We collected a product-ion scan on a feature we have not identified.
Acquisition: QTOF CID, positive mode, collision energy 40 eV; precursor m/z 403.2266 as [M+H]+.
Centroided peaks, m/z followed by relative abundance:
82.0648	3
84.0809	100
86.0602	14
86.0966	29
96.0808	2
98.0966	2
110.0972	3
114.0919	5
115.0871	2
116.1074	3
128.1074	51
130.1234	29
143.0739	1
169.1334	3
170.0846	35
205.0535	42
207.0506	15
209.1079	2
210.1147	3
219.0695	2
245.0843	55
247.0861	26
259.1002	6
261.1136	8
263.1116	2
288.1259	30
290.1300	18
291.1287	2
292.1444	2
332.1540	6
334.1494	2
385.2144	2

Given [M+H]+, one obtains M = 403.2266 - 1.0073 = 402.2193 Da.
79 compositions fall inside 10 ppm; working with C22H31ClN4O (+1.7 ppm; RDBE 9).
MS2 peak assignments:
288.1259 C16H19ClN3+, loss of C6H13NO
245.0843 C14H14ClN2+, loss of C8H18N2O
205.0535 C11H10ClN2+, loss of C11H22N2O
170.0846 C11H10N2+, loss of C11H22ClN2O
130.1234 C7H16NO+, loss of C15H16ClN3
128.1074 C7H14NO+, loss of C15H18ClN3
86.0966 C5H12N+, loss of C17H20ClN3O
86.0602 C4H8NO+, loss of C18H24ClN3
84.0809 C5H10N+, loss of C17H22ClN3O
Matched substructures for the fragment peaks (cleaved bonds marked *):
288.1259 *CN1Cc2cnn(-c3ccccc3Cl)c2CC(C)(C)C1
205.0535 *Cc1cnn(-c2ccccc2Cl)c1C*
130.1234 *CC(O)CN(C)C1CC1
128.1074 *CC(O)CN(C)C1CC1
Correct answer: CN(CC(O)CN1Cc2cnn(-c3ccccc3Cl)c2CC(C)(C)C1)C1CC1 with formula C22H31ClN4O
Stereochemistry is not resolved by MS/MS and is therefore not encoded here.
